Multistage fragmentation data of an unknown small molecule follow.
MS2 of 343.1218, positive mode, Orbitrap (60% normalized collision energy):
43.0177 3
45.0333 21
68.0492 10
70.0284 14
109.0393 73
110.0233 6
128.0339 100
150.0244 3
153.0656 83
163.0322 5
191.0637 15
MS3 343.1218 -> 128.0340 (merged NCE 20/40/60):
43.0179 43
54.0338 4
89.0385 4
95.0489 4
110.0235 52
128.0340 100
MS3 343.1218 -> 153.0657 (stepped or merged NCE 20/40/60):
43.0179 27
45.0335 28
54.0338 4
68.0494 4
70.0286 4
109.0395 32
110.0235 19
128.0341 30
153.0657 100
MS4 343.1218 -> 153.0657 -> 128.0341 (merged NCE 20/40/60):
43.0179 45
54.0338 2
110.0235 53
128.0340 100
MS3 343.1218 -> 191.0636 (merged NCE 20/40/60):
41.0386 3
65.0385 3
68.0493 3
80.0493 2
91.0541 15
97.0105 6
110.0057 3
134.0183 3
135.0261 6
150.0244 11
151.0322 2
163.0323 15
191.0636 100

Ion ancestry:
C17H19N4O2S+ -(C10H10N2S)-> C7H9N2O2+
C17H19N4O2S+ -(C7H8N2O2)-> C10H11N2S+
What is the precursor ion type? [M+H]+
Which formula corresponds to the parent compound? C17H18N4O2S
Deduced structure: Cc1cc(C(=O)NCCn2nc(-c3cccs3)cc2C2CC2)no1
